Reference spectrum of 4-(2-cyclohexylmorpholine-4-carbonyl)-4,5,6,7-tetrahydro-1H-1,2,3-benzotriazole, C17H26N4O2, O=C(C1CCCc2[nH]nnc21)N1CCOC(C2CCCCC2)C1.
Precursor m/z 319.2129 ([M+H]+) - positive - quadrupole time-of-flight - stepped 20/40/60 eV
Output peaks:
74.0606=3 "C3H8NO+", 77.0390=2 "C6H5+", 94.0658=24 "C6H8N+", 109.1021=12 "C8H13+", 114.0558=2 "C5H8NO2+", 121.0771=3, 122.0623=35 "C7H8NO+", 165.1034=4, 166.0882=12 "C9H12NO2+", 170.1552=24 "C10H20NO+", 193.1095=18 "C9H13N4O+", 195.1139=9, 196.1342=12 "C11H18NO2+", 211.1197=7 "C9H15N4O2+", 291.2076=38, 319.2136=100 "C17H27N4O2+"
